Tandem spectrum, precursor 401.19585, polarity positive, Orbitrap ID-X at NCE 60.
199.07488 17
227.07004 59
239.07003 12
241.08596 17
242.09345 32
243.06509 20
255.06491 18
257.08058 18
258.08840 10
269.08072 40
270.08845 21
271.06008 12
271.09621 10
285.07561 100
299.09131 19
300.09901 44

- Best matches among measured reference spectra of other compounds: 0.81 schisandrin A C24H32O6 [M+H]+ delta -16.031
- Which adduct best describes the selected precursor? [M+H]+
- Molecular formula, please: C23H28O6
- What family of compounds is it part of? Phenylpropanoids and polyketides > Tannins > Hydrolyzable tannins
- Predicted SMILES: COc1cc2c(c(OC)c1OC)-c1c(cc3c(c1OC)OCO3)CC(C)C(C)C2
- Compound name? Schisandrin B
- Which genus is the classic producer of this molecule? Schisandra
